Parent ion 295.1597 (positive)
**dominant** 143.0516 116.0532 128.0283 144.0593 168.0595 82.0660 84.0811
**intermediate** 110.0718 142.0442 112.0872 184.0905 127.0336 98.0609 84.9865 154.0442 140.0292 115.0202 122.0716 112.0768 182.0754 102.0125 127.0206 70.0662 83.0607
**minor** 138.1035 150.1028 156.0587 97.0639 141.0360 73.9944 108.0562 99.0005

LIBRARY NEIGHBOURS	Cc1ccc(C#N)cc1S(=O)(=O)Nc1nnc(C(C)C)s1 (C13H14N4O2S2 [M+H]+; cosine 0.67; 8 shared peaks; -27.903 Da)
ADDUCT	[M+H]+
NEUTRAL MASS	294.1514
FORMULA	C14H22N4OS
FRAGMENTS	168.0595 C7H10N3S+; 144.0593 C5H10N3S+; 116.0532 C5H10NS+; 84.0811 C5H10N+; 82.0660 C5H8N+
GROUPS	lactam; thioether
SMILES	CC(C)c1nnc(SC2CCCCNC2=O)n1C1CC1
INSTRUMENT	Bruker timsTOF Pro 2
COLLISION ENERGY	60 eV
CCS	167.8
